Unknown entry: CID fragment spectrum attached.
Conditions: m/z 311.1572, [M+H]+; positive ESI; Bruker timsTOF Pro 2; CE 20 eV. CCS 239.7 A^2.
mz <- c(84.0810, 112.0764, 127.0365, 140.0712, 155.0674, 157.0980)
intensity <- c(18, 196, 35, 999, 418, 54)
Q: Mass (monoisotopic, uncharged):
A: 310.1493
Q: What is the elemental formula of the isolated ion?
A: C16H21F2N2O2+
Q: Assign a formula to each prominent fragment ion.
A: 157.0980 C7H13N2O2+, 155.0674 C9H9F2+, 140.0712 C7H10NO2+, 112.0764 C6H10NO+
Q: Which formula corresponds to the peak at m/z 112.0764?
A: C6H10NO+
Q: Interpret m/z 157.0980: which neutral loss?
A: C9H8F2
Q: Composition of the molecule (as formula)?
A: C16H20F2N2O2
Q: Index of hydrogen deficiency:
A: 7
Q: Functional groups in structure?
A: amide, lactam, benzene ring, aryl fluoride
Q: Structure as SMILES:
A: C1CCN(CC(=O)NC(C)(C)c2ccc(F)c(F)c2)C(=O)C1
